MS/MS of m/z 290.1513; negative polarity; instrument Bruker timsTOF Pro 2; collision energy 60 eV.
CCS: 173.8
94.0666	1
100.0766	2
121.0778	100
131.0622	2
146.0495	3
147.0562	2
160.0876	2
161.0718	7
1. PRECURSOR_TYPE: [M-H]-
2. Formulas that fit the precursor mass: C15H21N3O3 (+1.0 ppm), C8H21N9OS (-1.4 ppm), C10H21F4N3O2 (+5.4 ppm); 14 CHNOPSFCl formulas within 10 ppm
3. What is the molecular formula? C15H21N3O3
4. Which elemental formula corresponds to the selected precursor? C15H20N3O3-
5. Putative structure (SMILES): Cc1ccc(NC(=O)CN2CCCCC(O)C2=O)c(C)n1
